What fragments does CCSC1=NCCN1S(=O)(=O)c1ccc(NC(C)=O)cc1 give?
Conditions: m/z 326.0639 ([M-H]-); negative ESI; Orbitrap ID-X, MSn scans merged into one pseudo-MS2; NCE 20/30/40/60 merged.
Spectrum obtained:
+++ (30-100%): 78.035, 133.053, 134.024, 149.047
++ (5-30%): 106.029, 122.024, 197.013, 326.061
